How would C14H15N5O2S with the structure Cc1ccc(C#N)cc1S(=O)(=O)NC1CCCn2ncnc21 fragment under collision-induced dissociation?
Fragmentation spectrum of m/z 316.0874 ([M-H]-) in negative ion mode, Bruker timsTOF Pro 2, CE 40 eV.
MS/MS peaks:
# +++ >30%
116.0508 [C8H6N-]
# ++ 5-30%
68.0259 [C2H2N3-]	131.0618	162.0020 [C8H4NOS-]	180.0127 [C8H6NO2S-]	195.0232 [C8H7N2O2S-]
